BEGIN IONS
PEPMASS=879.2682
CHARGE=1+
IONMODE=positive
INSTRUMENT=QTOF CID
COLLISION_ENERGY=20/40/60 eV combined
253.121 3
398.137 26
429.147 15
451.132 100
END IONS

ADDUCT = [2M+Na]+
NEUTRAL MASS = 428.1406
FORMULA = C22H24N2O5S
SMILES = COc1cc2c(cc1OC)C(c1ccccc1)N(S(=O)(=O)c1c(C)noc1C)CC2
